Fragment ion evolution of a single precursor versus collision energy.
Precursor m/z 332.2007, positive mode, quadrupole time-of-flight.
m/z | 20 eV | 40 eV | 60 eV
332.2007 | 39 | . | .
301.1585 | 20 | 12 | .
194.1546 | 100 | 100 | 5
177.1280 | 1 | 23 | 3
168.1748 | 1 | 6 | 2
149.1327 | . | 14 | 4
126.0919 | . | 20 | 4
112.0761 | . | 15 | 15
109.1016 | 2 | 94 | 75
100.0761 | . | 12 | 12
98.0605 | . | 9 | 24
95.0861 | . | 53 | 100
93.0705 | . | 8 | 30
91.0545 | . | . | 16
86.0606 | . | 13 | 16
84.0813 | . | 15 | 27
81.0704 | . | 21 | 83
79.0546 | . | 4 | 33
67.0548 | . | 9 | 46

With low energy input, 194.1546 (C12H20NO+) is the prominent product ion; with high energy input, 95.0861 (C7H11+) is.
What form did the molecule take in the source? [M+H]+. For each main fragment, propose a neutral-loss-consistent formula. 301.1585 C14H25N2O3S+, 194.1546 C12H20NO+, 177.1280 C12H17O+, 149.1327 C11H17+, 126.0919 C7H12NO+, 112.0761 C6H10NO+, 109.1016 C8H13+, 100.0761 C5H10NO+. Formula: C15H29N3O3S. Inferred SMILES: N(CCS(=O)(=O)NC)C(=O)N1CCCC2(CCCCC2)CC1.
